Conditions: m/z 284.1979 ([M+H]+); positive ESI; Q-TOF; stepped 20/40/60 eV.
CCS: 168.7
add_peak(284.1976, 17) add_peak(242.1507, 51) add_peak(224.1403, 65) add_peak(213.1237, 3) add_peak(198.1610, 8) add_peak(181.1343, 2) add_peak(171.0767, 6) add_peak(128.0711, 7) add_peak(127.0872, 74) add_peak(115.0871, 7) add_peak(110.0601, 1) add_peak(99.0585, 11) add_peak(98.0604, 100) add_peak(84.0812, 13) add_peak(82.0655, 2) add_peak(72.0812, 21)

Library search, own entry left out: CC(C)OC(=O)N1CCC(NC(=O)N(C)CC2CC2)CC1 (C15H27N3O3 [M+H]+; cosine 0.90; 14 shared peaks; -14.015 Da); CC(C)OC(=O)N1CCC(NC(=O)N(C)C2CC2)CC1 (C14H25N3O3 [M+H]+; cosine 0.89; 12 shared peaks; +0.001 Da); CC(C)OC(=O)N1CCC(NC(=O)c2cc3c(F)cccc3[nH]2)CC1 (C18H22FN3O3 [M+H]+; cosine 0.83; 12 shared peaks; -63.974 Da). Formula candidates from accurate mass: C14H25N3O3 (+3.6 ppm), C9H23F2N7O (-9.2 ppm), C14H28ClF2N (+9.9 ppm); 9 CHNOPSFCl formulas within 10 ppm. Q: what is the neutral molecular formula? C14H25N3O3. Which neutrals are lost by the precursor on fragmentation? C3H6 (propene) to 242.1507. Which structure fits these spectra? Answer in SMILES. N(C(=O)N1CCCC1)C1CCN(C(=O)OC(C)C)CC1.
